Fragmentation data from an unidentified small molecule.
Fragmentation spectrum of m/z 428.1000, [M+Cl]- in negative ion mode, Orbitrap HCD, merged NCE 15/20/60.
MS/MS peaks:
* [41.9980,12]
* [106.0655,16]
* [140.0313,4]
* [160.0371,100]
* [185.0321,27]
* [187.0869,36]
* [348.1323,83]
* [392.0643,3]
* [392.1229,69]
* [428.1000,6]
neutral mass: 393.1300
precursor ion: C19H18ClF3N3O3-
fragments: 392.1229 C19H17F3N3O3-; 348.1323 C18H17F3N3O-; 187.0869 C11H11N2O-; 140.0313 C7H4F2N-; 41.9980 CNO-
neutral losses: ClH (hydrogen chloride) to 392.1229
diagnostic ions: 41.9980 = cyanate
formula: C19H18F3N3O3
rdbe: 11
groups: urea, carbamate, benzene ring, trifluoromethyl
smiles: Cc1ccc(N2CC(CNC(=O)Nc3ccccc3C(F)(F)F)OC2=O)cc1
